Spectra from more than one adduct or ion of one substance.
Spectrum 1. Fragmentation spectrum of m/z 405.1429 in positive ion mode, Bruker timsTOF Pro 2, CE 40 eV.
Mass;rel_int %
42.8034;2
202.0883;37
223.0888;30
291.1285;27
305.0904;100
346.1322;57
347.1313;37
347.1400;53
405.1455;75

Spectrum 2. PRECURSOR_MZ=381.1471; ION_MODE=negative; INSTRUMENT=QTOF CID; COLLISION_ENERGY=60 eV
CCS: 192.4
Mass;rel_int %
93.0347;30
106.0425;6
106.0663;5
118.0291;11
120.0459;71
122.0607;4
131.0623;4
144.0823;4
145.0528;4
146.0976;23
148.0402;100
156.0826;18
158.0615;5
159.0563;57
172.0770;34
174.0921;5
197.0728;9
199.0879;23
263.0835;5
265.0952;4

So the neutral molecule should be 382.1537 from 405.1429 as [M+Na]+, 382.1544 from 381.1471 as [M-H]-.
{"formula": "C21H22N2O5", "fragments": "from the [M+Na]+ precursor, 347.1400 C21H19N2O3+; 346.1322 C21H18N2O3+; 305.0904 C16H14N2NaO3+; 223.0888 C14H11N2O+; 202.0883 C12H12NO2+", "smiles": "c1(N2CCCC2=O)ccc(C)cc1C(=O)NCc1cccc(OCC(=O)O)c1", "name": "2-[3-({[5-methyl-2-(2-oxopyrrolidin-1-yl)phenyl]formamido}methyl)phenoxy]acetic acid"}
